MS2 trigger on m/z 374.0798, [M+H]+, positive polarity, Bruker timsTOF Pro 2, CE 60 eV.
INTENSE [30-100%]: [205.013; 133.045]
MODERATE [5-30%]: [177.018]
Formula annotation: C18H16FN3OS2. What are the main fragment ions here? 205.013 C11H6FOS+, 177.018 C10H6FS+. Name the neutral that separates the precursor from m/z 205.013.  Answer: C7H11N3S. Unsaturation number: 12. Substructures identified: amide; benzene ring; piperazine; thiophene; thiazole; aryl fluoride. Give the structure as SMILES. O=C(c1ccc(-c2ccc(F)cc2)s1)N1CCN(c2nccs2)CC1.
